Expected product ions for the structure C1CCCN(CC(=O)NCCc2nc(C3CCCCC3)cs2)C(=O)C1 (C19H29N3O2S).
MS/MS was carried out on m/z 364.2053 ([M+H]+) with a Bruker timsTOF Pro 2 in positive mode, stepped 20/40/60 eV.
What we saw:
154.087 100 C8H12NO2+
126.092 85 C7H12NO+
364.206 73 C19H30N3O2S+
98.097 58 C6H12N+
194.101 26 C11H16NS+
211.127 4 C11H19N2S+
